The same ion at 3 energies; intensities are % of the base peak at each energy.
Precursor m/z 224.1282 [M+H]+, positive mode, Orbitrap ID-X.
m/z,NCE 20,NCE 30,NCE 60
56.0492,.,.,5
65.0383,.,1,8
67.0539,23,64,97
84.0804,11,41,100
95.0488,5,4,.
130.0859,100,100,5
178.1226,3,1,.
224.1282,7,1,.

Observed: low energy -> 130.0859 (C6H12NO2+) base peak; high energy -> 84.0804 (C5H10N+) base peak.
FORMULA	C12H17NO3
SMILES	O=C(O)C1CCCCN1C(=O)C1CC=CC1
